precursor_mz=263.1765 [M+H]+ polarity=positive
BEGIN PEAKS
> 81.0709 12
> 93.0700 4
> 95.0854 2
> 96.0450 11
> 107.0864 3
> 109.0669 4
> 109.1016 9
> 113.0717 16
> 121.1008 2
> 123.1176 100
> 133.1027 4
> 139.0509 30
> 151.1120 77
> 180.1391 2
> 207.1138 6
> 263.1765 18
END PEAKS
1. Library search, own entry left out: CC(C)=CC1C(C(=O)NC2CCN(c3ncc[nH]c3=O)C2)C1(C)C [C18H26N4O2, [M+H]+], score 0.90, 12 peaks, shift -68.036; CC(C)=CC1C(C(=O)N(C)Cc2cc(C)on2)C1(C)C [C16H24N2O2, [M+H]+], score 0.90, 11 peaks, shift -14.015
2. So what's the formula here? C15H22N2O2
3. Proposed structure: CC1(C)C(C=C(C)C)C1C(=O)NCc1cc(C)on1
4. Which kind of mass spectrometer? Bruker timsTOF Pro 2
5. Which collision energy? 20 eV
6. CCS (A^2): 245.8
